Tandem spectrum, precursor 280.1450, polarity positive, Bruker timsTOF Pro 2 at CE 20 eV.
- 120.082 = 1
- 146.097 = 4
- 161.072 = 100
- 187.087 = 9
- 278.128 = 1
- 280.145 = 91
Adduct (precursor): [M+H]+
Possible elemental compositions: C17H17N3O (+2.0 ppm), C15H22NO2P (-3.9 ppm), C9H21N5O3S (+4.3 ppm), C12H17F4N3 (+6.7 ppm), C11H22ClN3O3 (+9.9 ppm); 15 CHNOPSFCl formulas within 10 ppm
Which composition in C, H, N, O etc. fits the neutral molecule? C17H17N3O
Write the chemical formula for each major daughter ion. 187.087 C11H11N2O+; 161.072 C9H9N2O+; 146.097 C10H12N+
Which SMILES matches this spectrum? c1ccc(N2CCN(c3nccc4occc34)CC2)cc1
Structure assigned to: 1-{furo[3,2-c]pyridin-4-yl}-4-phenylpiperazine
